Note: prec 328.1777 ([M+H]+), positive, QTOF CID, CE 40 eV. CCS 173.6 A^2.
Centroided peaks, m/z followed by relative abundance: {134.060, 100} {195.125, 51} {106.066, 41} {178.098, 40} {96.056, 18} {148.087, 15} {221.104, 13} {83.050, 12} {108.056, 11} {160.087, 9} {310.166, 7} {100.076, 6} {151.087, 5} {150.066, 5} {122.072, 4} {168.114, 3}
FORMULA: C17H21N5O2
NAME: 2-(2-methylpyridin-3-yl)-N-[(3S,4S)-3-[(pyrimidin-4-yl)amino]oxan-4-yl]acetamide
SMILES: Cc1ncccc1CC(=O)NC1CCOCC1Nc1ccncn1
